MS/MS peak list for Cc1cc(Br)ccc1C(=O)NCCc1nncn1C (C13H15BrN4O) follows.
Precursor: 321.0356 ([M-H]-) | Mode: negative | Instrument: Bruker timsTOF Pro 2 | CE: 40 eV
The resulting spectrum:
[78.919,1.000] [Br-]
[81.033,0.846]
[96.056,0.056] [C4H6N3-]
Ion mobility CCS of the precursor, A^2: 168.9
